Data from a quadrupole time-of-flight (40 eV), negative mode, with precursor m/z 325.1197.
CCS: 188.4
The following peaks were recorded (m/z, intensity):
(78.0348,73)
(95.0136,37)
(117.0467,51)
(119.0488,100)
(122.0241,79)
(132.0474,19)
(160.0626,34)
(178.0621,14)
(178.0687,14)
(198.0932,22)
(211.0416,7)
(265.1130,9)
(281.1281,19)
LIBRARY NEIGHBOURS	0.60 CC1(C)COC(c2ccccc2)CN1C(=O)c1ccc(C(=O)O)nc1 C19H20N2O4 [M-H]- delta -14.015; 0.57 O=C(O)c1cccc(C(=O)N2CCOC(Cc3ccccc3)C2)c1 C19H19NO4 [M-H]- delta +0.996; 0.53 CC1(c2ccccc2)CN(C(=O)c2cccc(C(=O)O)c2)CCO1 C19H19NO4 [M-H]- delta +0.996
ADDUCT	[M-H]-
NEUTRAL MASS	326.1267
FORMULA	C18H18N2O4
FRAGMENTS	132.0474 C8H6NO-; 122.0241 C6H4NO2-; 117.0467 C7H5N2-; 95.0136 C5H3O2-; 78.0348 C5H4N-
SMILES	CC1CN(C(=O)c2ccc(C(=O)O)nc2)C(c2ccccc2)CO1
